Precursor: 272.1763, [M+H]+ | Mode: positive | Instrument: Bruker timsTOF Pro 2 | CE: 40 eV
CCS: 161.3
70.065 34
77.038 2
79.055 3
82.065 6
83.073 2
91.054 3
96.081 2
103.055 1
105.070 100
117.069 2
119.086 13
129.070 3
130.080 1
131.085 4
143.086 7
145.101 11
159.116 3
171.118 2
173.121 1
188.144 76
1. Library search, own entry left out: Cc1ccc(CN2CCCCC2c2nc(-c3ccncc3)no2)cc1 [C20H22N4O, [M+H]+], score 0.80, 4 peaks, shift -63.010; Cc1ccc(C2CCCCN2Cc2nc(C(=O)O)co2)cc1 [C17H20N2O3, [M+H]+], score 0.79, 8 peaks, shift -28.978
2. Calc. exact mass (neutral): 271.1685
3. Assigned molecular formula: C16H21N3O
4. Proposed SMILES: Cc1ccc(CC2CCCN2Cc2nnc(C)o2)cc1
